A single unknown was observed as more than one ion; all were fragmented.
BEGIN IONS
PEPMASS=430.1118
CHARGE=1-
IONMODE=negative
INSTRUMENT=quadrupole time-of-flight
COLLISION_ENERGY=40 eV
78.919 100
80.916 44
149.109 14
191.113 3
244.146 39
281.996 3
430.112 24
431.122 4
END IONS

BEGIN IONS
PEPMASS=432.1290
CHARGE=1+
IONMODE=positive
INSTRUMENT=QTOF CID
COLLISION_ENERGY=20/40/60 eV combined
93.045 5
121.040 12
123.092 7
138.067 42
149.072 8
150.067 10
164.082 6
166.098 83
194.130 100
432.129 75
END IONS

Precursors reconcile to 431.1191 from 430.1118 as [M-H]-; 431.1217 from 432.1290 as [M+H]+.
Molecular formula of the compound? C21H26BrN3O2. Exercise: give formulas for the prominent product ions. from the [M-H]- precursor, 244.146 C14H18N3O-; 149.109 C9H13N2-; 78.919 Br-. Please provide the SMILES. CCN(CC)c1ccc(C(=O)NC2(c3cccc(Br)c3)CCOCC2)cn1.
